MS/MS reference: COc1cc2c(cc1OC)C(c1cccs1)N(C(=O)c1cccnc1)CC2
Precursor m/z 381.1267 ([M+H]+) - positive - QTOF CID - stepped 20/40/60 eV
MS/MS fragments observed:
strong (>30%): 135.0559 [C7H7N2O+] 274.0903 [C15H16NO2S+] 381.1272 [C21H21N2O3S+]
medium (5-30%): 108.0448 [C6H6NO+] 258.0590 [C14H12NO2S+] 259.0692
CCS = 197.3
